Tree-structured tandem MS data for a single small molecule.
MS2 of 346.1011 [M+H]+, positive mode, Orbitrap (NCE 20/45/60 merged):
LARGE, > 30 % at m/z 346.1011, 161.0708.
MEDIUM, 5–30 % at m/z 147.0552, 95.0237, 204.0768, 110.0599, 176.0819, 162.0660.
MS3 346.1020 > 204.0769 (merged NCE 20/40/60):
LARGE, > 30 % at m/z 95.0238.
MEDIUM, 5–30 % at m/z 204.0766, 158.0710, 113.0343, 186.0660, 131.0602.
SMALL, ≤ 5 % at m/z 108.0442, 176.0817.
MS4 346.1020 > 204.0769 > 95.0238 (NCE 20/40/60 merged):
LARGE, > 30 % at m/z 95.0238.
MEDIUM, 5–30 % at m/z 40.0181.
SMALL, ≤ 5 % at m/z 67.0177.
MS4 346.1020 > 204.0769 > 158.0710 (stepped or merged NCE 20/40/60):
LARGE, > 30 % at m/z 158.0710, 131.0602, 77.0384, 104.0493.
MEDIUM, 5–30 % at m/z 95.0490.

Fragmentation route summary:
C17H17FN3O2S+ -(C7H7FS)-> C10H10N3O2+ -(CH2O2)-> C9H8N3+
Question: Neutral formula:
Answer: C17H16FN3O2S
Question: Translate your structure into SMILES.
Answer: Cn1nccc1-c1ccc(CNC(=O)CSc2ccc(F)cc2)o1
